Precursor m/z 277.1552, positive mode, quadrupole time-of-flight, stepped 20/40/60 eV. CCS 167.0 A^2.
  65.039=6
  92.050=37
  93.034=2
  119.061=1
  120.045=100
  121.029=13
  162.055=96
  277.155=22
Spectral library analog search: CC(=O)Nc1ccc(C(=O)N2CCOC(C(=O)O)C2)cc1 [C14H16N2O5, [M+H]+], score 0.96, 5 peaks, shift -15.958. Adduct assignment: [M+H]+. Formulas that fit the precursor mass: C15H20N2O3 (+1.9 ppm), C13H22F2N2S (+2.7 ppm), C10H21ClN6O (+5.0 ppm), C13H17FN6 (-7.1 ppm); 13 CHNOPSFCl formulas within 10 ppm. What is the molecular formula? C15H20N2O3. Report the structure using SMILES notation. CC(=O)Nc1ccc(C(=O)N2C(C)COCC2C)cc1.
